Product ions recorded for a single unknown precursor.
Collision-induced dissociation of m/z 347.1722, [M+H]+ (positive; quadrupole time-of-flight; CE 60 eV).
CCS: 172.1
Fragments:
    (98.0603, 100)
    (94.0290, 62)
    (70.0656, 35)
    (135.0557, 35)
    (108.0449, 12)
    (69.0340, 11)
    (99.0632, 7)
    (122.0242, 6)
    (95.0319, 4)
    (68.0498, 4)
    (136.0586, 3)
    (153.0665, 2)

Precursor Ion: C17H23N4O4+
Formula: C17H22N4O4
Rdbe: 9
Groups: amide, lactam, pyridine, pyrrolidine
Smiles: CNC(=O)c1cc(OC2CCN(C(=O)CN3CCCC3=O)C2)ccn1
